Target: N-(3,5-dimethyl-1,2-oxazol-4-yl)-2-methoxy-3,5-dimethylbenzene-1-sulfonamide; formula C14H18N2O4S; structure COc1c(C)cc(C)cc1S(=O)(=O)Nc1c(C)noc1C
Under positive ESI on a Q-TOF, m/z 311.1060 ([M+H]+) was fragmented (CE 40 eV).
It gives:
77.039 12
79.055 17
91.055 29
103.055 26
105.071 37
119.050 4
120.058 19
122.073 2
135.081 100
